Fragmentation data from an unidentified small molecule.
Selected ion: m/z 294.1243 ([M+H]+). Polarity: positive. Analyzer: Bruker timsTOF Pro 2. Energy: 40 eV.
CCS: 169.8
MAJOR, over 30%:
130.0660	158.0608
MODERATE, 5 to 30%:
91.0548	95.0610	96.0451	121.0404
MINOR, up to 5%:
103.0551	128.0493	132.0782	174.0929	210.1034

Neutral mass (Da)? 293.1164. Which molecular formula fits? C17H15N3O2. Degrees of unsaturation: 12. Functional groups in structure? amide, benzene ring, pyridine. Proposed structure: Cc1ccccc1-c1noc(C)c1C(=O)Nc1ccncc1.
